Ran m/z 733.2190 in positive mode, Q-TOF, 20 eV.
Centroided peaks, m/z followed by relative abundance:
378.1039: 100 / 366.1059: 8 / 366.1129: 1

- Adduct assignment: [2M+Na]+
- Best-fit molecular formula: C16H16F3N3O3
- Parent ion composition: C32H32F6N6NaO6+
- RDBE: 9
